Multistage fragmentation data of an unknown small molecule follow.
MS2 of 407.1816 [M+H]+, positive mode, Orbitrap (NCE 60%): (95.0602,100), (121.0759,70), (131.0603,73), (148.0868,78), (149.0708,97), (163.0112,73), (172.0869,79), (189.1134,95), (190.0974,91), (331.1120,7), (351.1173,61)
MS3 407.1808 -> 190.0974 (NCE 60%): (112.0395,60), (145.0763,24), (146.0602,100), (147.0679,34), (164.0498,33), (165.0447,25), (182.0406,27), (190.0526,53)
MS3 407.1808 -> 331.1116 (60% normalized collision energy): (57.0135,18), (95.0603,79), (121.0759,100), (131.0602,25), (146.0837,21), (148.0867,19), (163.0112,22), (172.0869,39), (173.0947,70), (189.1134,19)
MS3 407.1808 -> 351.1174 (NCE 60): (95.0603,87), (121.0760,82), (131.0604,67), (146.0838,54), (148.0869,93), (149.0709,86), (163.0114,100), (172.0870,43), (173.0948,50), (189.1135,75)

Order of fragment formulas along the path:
C19H22F3N6O+ -(C4H9F)-> C15H13F2N6O+
C19H22F3N6O+ -(C4H8)-> C15H14F3N6O+
Formula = C19H21F3N6O
Smiles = Cc1cc(C)n(-c2ccc(NC(=O)c3cnn(C(C)(C)C)c3C(F)(F)F)cn2)n1
